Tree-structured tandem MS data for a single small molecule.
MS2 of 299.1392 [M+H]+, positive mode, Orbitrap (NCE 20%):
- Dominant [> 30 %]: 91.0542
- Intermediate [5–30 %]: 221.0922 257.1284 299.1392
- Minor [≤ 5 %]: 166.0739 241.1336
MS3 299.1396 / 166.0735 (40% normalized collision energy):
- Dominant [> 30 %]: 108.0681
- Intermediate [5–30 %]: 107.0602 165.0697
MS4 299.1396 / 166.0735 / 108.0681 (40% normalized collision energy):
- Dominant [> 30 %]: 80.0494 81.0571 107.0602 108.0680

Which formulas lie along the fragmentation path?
C17H19N2O3+, minus C9H9O gives C8H10N2O2+, minus C2H2O2 gives C6H8N2+
1. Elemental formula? C17H18N2O3
2. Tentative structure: C(=O)(COCc1ccccc1)Nc1ccc(NC(C)=O)cc1
